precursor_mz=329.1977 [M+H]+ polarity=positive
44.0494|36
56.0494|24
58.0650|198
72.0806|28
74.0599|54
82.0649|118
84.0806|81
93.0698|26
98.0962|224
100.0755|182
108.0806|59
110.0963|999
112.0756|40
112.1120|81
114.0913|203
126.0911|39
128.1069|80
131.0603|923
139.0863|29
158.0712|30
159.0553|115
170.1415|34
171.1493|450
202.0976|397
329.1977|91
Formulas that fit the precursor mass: C11H24N10S (-0.6 ppm), C18H24N4O2 (+1.5 ppm), C15H28ClF3N2 (+3.4 ppm), C17H29ClN2O2 (-4.1 ppm); 14 CHNOPSFCl formulas within 5 ppm
What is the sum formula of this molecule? C18H24N4O2
What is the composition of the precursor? C18H25N4O2+
Precursor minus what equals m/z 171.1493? C9H6N2O
Total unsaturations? 9
Write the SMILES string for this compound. O=C(Cc1ccc2cn[nH]c2c1)N1CCOC2CCN(CC)CC21
Which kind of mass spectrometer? Orbitrap ID-X
CE: NCE 45%
